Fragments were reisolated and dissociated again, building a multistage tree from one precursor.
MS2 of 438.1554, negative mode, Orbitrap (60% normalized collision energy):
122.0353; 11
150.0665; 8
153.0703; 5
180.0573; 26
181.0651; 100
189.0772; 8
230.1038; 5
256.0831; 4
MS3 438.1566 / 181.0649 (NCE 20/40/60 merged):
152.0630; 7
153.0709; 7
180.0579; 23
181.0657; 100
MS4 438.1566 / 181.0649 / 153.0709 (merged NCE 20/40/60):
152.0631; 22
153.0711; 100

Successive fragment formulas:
C25H20N5O3-, minus C12H11N5O2 gives C13H9O-, minus CO gives C12H9-
1. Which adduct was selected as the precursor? [M-H]-
2. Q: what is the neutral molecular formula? C25H21N5O3
3. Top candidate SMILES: O1c2ccccc2C(C(=O)Nc2cc(C)nn2-c2nc(=O)c3c([nH]2)CCC3)c2ccccc21
